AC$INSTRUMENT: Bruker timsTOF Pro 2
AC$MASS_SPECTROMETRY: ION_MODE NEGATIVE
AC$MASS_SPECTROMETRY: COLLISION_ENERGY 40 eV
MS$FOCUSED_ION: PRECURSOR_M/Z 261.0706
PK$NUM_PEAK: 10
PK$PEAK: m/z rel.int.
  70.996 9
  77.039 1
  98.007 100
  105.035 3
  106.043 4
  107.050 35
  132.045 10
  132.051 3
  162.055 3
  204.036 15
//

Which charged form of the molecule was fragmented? [M-H]-
What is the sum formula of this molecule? C13H14N2O2S
Give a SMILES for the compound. Cc1ccc(O)c(C(=O)NCc2nc(C)cs2)c1
